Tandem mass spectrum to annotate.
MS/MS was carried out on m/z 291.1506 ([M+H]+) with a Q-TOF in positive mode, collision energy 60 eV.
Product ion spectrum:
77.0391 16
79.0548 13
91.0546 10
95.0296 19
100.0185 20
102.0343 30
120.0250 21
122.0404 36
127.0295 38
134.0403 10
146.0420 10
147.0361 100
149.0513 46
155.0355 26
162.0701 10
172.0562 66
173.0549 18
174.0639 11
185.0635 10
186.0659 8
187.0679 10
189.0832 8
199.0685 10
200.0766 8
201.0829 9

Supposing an [M+H]+ ion, M works out to 291.1506 - 1.0073 = 290.1433 Da.
There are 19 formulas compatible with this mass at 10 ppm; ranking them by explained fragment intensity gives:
C16H19FN2O2 +0.9 ppm, 92%
C11H22N4O3S +7.1 ppm, 68%
C9H16F2N8O +6.2 ppm, 42%
C17H23O2P -0.8 ppm, 41%
C15H24ClFO2 -5.4 ppm, 30%
Fragment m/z 95.0296 (C6H4F+) is derivable from C16H19FN2O2 only; C11H22N4O3S lacks the atoms for it.
Most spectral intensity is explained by C16H19FN2O2; it sits at +0.9 ppm with RDBE 8.
Formulas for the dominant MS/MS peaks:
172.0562 C11H7FN+, loss of C5H13NO2
149.0513 C8H6FN2+, loss of C8H14O2
147.0361 C8H4FN2+, loss of C8H16O2
127.0295 C8H3N2+, loss of C8H17FO2
122.0404 C7H5FN+, loss of C9H15NO2
120.0250 C7H3FN+, loss of C9H17NO2
102.0343 C7H4N+, loss of C9H16FNO2
100.0185 C7H2N+, loss of C9H18FNO2
95.0296 C6H4F+, loss of C10H16N2O2
Explained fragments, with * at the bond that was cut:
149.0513 *CN(*)c1cccc(F)c1C#N
147.0361 *CN(*)c1cccc(F)c1C#N
122.0404 *c1cccc(F)c1C#N
120.0250 *c1cccc(F)c1C#N
The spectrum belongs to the C16H19FN2O2 compound c1ccc(N2CCCC2C2COCCC2O)c(C#N)c1F.
